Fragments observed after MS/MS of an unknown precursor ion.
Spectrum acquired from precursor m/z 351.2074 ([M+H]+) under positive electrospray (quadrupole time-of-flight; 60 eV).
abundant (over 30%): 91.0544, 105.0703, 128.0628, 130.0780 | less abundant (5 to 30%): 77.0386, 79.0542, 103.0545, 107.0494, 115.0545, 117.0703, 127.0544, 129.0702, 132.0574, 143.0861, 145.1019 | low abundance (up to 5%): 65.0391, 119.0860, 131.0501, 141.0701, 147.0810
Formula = C22H26N2O2
Smiles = Cc1cccc(CC2CN(C(=O)NC(C)C3COc4ccccc43)C2)c1
Name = N-[1-(2,3-dihydro-1-benzofuran-3-yl)ethyl]-3-[(3-methylphenyl)methyl]azetidine-1-carboxamide
